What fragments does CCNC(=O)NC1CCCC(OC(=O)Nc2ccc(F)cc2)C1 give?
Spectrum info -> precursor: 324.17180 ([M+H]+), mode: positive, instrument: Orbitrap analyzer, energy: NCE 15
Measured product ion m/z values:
strong (>30%): 169.13364 [C9H17N2O+]
medium (5-30%): 46.06519 [C2H8N+] 89.07094 [C3H9N2O+] 98.09646 [C6H12N+] 142.08637 [C7H12NO2+] 156.04556 [C7H7FNO2+] 253.13466 [C13H18FN2O2+]
weak (<5%): 187.14432 [C9H19N2O2+]
